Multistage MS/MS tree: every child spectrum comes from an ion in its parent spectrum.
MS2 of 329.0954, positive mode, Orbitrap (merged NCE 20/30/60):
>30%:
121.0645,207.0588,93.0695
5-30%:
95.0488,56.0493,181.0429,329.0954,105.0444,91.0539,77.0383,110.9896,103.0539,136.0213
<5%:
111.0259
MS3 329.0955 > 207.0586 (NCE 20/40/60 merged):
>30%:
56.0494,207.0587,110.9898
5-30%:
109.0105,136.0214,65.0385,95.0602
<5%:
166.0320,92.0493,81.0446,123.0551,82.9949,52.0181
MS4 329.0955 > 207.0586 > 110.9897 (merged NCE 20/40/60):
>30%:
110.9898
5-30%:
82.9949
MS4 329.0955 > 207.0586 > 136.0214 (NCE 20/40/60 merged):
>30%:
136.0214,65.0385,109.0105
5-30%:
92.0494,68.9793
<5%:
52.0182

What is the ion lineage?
C17H17N2O3S+ -(C7H6O2)-> C10H11N2OS+ -(C3H5NO)-> C7H6NS+
Ion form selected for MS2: [M+H]+. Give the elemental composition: C17H16N2O3S. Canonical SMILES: CC(Oc1ccccc1)C(=O)NCc1cc(-c2cccs2)on1.
